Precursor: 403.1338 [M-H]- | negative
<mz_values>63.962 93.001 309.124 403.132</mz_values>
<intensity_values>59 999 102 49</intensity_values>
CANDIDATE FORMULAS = C20H24N2O5S (+1.2 ppm), C14H22F5N4O2P (+2.5 ppm), C15H25ClF4N4S (-3.4 ppm), C10H22F6N6O2S (-4.5 ppm); 78 CHNOPSFCl formulas within 5 ppm
FORMULA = C20H24N2O5S
SMILES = CCS(=O)(=O)N1CCCc2cc(NC(=O)COc3ccccc3OC)ccc21
INSTRUMENT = Orbitrap ID-X
COLLISION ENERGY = 15% (normalized)
